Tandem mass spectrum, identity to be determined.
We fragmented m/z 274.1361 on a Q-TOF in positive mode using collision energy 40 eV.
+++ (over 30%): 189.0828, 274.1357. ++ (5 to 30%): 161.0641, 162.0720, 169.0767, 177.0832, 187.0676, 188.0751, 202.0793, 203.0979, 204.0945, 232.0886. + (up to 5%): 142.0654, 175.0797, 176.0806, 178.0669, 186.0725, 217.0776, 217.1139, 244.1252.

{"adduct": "[M+H]+", "neutral_mass": "273.1277", "precursor_ion": "C15H17FN3O+", "fragments": "189.0828 C11H10FN2+; 188.0751 C11H9FN2+; 162.0720 C10H9FN+", "formula": "C15H16FN3O", "rdbe": "9", "groups": "lactam; aniline nitrogen; benzene ring; pyridine; piperazine; aryl fluoride", "smiles": "Cc1cc(N2CC(=O)NC(C)C2)c2cccc(F)c2n1"}
